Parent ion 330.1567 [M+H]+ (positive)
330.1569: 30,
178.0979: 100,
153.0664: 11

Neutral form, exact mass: 329.1488
MolecularFormula: C16H19N5O3
Elemental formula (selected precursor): C16H20N5O3+
Assigned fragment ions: 178.0979 C9H12N3O+, 153.0664 C7H9N2O2+
Canonical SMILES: CNC(=O)c1cc(OC2CCN(c3nccc(OC)n3)C2)ccn1
Which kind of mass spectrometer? Bruker timsTOF Pro 2
Collision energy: 20 eV
Collision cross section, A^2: 171.9
